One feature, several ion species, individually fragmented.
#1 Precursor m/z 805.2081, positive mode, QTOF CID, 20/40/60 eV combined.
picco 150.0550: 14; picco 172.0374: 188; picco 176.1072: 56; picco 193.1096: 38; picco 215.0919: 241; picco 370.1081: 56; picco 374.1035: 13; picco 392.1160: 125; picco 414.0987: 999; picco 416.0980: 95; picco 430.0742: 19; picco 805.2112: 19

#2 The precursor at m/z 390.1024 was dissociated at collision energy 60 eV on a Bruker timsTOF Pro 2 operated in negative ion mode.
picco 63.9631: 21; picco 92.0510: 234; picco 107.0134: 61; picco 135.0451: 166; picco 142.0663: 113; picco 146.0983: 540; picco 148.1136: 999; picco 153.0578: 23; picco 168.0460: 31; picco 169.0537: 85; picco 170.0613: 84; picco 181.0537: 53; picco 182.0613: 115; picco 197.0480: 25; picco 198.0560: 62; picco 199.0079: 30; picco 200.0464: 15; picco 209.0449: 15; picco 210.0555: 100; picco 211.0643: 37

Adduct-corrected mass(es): 391.1094 from 805.2081 as [2M+Na]+, 391.1097 from 390.1024 as [M-H]-.
formula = C19H21NO6S
fragments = from the [M-H]- precursor, 148.1136 C10H14N-, 146.0983 C10H12N-, 135.0451 C8H7O2-, 107.0134 C6H3O2-, 92.0510 C6H6N-
smiles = CCCCN(c1ccccc1C(=O)O)S(=O)(=O)c1ccc2c(c1)OCCO2
